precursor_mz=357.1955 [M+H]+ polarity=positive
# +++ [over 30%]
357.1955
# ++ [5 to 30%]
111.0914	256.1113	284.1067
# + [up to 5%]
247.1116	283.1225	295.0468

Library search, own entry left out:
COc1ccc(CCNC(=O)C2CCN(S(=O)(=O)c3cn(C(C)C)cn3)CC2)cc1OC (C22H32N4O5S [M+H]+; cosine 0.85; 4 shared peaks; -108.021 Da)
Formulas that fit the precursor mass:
C16H28N4O3S (0.0 ppm), C14H30F2N4S2 (+0.6 ppm), C17H21FN8 (+2.5 ppm); 24 CHNOPSFCl formulas within 5 ppm
Write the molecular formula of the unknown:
C16H28N4O3S
Q: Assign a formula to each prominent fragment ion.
284.1067 C12H18N3O3S+, 256.1113 C11H18N3O2S+, 111.0914 C6H11N2+
So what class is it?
Organoheterocyclic compounds > Piperidines > Piperidinecarboxylic acids and derivatives
Groups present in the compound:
amide; sulfonamide; piperidine; imidazole
Identity:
N-(BUTAN-2-YL)-1-{[1-(PROPAN-2-YL)-1H-IMIDAZOL-4-YL]SULFONYL}PIPERIDINE-4-CARBOXAMIDE
Structure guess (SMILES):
C1CN(S(=O)(=O)c2cn(C(C)C)cn2)CCC1C(=O)NC(C)CC
Which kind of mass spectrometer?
Orbitrap ID-X
Collision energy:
NCE 20
